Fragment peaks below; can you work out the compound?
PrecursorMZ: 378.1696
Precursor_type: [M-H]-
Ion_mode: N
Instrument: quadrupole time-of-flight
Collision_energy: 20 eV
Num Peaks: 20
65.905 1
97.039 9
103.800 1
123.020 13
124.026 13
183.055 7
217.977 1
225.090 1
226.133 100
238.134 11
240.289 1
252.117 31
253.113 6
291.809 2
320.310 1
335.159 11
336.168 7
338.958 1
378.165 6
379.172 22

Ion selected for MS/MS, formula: C19H20N7O2-. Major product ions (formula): 335.159 C18H19N6O-, 238.134 C15H16N3-, 226.133 C14H16N3-, 183.055 C11H7N2O-, 123.020 C5H3N2O2-. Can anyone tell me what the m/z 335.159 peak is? C18H19N6O-. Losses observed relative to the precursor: CHNO (isocyanic acid) to 335.159. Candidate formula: C19H21N7O2. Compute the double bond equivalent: 13. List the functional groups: amide, benzene ring, piperidine, imidazole. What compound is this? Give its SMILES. C(=O)(c1cn(CC(N)=O)nn1)N1CCCCC1c1nc(-c2ccccc2)c[nH]1.
